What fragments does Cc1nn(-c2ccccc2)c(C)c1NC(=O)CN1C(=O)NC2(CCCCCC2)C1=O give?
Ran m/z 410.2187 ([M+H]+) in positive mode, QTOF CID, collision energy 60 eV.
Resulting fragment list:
strong (>30%): 95.0607 [C5H7N2+] 95.0857 [C7H11+] 118.0655 [C8H8N+] 124.1128 [C8H14N+] 167.1186 [C9H15N2O+] 171.0923 [C11H11N2+]
medium (5-30%): 67.0546 [C5H7+] 77.0386 [C6H5+] 85.0396 [C3H5N2O+] 130.0653 138.0920 [C8H12NO+] 144.0812 145.0776 188.1194 [C11H14N3+] 200.1179 [C12H14N3+] 210.1030 [C13H12N3+]
